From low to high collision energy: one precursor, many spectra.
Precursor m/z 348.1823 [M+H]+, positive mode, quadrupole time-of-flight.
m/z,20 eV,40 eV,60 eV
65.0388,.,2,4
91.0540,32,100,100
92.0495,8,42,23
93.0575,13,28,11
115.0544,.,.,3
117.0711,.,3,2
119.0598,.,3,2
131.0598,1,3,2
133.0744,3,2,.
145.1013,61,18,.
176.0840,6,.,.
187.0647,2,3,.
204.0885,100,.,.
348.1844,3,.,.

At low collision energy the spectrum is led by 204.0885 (C9H10N5O+); at high energy, 91.0540 (C7H7+) takes over.
Formula: C20H21N5O
Smiles: O=C(NC(c1ccccc1)C1CCC1)c1cn(Cc2cccnc2)nn1
Name: N-[cyclobutyl(phenyl)methyl]-1-[(pyridin-3-yl)methyl]-1H-1,2,3-triazole-4-carboxamide
